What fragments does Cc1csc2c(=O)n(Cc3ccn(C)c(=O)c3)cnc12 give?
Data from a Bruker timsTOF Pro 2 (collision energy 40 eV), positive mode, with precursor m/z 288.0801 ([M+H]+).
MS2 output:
s [above 30% of base peak]: [94.0658 [C6H8N+]]
m [5-30%]: [93.0583 [C6H7N+] 123.0687 [C7H9NO+]]
w [below 5%]: [78.0347 [C5H4N+] 122.0613 [C7H8NO+] 140.0175 150.0014 [C7H4NOS+] 165.0124 [C7H5N2OS+] 270.0698 [C14H12N3OS+] 288.0808 [C14H14N3O2S+]]
Ion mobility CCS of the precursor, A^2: 168.9
